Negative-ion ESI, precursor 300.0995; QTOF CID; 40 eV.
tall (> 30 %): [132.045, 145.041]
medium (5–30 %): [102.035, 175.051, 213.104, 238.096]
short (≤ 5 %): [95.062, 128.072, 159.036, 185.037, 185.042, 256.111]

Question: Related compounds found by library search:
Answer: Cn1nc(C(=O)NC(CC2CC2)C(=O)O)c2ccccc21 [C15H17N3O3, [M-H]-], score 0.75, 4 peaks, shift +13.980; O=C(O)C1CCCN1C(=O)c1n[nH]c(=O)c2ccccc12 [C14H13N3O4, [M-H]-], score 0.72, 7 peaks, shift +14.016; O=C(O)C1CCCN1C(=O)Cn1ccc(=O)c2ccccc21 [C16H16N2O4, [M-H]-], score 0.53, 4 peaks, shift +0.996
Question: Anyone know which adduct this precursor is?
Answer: [M-H]-
Question: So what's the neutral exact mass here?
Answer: 301.1063
Question: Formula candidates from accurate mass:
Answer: C15H15N3O4 (+1.7 ppm), C11H22F2NO2PS (-3.0 ppm), C9H17F2N3O6 (-5.9 ppm), C11H21ClFNO5 (-8.1 ppm); 39 CHNOPSFCl formulas within 10 ppm
Question: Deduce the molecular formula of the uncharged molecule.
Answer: C15H15N3O4
Question: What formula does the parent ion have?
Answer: C15H14N3O4-
Question: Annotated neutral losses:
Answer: CO2 (carbon dioxide) to 256.111
Question: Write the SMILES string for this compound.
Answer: c1(=O)[nH]nc(C(=O)N2CCCCC2C(=O)O)c2ccccc12
Question: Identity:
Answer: (2R)-1-(4-oxo-3,4-dihydrophthalazine-1-carbonyl)piperidine-2-carboxylic acid
